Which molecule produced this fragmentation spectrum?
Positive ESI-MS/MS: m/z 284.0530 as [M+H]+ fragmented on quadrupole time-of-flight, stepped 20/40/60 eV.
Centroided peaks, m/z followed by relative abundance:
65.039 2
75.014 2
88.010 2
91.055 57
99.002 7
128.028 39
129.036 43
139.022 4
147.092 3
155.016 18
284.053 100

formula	C11H13N3O2S2
smiles	Cc1ccc(S(=O)(=O)N(C)c2nnc(C)s2)cc1
name	N,4-dimethyl-N-(5-methyl-1,3,4-thiadiazol-2-yl)benzene-1-sulfonamide
